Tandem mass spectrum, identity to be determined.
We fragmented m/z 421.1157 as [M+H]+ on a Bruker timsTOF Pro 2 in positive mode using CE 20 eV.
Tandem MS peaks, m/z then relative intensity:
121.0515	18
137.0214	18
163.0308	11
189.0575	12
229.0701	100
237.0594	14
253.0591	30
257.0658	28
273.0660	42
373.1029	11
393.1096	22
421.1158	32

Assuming [M+H]+, subtracting the adduct gives 421.1157 - 1.0073 = 420.1084 Da for the neutral.
Formula: C17H12F4N8O, +3.3 ppm, RDBE 14 (one of 240 candidates at 10 ppm).
How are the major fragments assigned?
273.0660 C12H9F4N2O+, loss of C5H4N6
253.0591 C12H8F3N2O+, loss of C5H5FN6
163.0308 C8H4FN2O+, loss of C9H9F3N6
Identified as Fc1cccc(-c2noc(C3(C(F)(F)F)CCN(c4nccn5nnnc45)C3)n2)c1 (molecular formula C17H12F4N8O).
